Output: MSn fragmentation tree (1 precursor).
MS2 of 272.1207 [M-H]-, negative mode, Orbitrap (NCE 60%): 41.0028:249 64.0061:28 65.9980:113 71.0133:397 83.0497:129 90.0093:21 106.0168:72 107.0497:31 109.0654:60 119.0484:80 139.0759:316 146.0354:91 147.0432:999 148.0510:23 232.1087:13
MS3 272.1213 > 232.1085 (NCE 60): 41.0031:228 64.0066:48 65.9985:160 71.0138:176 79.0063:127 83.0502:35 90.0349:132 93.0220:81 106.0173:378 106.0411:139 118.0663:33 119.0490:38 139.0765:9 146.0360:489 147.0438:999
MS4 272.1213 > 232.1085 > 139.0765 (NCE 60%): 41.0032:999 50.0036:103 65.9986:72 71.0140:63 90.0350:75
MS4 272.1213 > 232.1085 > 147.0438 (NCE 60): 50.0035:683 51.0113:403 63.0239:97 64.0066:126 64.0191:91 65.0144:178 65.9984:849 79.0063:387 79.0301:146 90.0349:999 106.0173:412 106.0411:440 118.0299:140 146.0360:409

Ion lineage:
C12H16F2N3O2- -(F2H2)-> C12H14N3O2- -(C5H9O)-> C7H5N3O-
Formula	C12H17F2N3O2
Smiles	Cc1[nH]nc(C(F)F)c1NC(=O)CC1CCOCC1
